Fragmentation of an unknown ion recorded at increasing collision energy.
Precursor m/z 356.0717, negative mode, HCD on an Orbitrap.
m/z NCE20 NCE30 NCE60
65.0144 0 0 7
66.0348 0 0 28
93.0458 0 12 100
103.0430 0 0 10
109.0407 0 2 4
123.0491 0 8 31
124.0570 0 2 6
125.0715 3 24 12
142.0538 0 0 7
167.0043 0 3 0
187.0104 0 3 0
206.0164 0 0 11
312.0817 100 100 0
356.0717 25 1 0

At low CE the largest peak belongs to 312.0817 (C13H15FN3O3S-); by high CE, 93.0458 (C5H5N2-) is largest.
Precursor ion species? [M-H]-. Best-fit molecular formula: C14H16FN3O5S. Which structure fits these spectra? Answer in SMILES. COCCn1cc(S(=O)(=O)Nc2c(F)ccc(C)c2C(=O)O)cn1.
